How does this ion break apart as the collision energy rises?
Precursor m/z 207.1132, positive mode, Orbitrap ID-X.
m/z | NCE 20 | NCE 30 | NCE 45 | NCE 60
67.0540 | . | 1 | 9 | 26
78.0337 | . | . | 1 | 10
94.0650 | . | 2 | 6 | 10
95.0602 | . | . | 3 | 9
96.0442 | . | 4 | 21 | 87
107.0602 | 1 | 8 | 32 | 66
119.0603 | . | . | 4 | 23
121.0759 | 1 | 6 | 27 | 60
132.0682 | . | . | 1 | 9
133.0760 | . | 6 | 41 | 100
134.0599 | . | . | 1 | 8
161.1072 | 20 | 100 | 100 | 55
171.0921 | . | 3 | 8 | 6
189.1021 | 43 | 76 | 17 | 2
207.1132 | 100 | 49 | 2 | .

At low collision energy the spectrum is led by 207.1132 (C11H15N2O2+); at high energy, 133.0760 (C8H9N2+) takes over.
adduct	[M+H]+
fragments	189.1021 C11H13N2O+; 161.1072 C10H13N2+; 133.0760 C8H9N2+; 121.0759 C7H9N2+; 119.0603 C7H7N2+; 107.0602 C6H7N2+; 96.0442 C5H6NO+; 78.0337 C5H4N+
formula	C11H14N2O2
smiles	O=C(O)C1CCCN(c2ccccn2)C1
